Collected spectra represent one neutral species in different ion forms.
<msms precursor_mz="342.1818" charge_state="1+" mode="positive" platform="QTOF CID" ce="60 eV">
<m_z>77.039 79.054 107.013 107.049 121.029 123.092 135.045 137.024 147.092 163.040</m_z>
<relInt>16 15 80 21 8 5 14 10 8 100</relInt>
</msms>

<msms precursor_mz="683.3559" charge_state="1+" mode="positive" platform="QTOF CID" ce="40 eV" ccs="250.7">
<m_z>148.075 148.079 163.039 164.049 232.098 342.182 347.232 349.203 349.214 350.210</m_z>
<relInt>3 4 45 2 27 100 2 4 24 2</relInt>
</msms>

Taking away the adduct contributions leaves 341.1745 from 342.1818 as [M+H]+, 341.1743 from 683.3559 as [2M+H]+.
{"formula": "C19H23N3O3", "fragments": "from the [M+H]+ precursor, 163.040 C9H7O3+, 107.049 C7H7O+, 107.013 C6H3O2+, 79.054 C6H7+, 77.039 C6H5+", "smiles": "C1(c2c(C)nn(C)c2C)CCCN1C(=O)c1cccc2c1OCCO2"}
